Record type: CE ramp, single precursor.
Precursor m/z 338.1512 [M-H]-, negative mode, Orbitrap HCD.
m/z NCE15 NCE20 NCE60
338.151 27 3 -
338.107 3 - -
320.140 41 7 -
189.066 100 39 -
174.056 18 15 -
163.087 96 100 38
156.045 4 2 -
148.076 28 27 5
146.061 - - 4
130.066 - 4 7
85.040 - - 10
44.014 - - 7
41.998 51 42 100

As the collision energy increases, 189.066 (C10H9N2O2-) gives way to 41.998 (CNO-) as the dominant ion.
1. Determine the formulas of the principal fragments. 320.140 C19H18N3O2-; 189.066 C10H9N2O2-; 174.056 C10H8NO2-; 163.087 C9H11N2O-; 148.076 C9H10NO-; 85.040 C3H5N2O-; 41.998 CNO-
2. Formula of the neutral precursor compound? C19H21N3O3
3. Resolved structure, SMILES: O=C(NCCNC(=O)c1ccccc1)NC1c2ccccc2CC1O
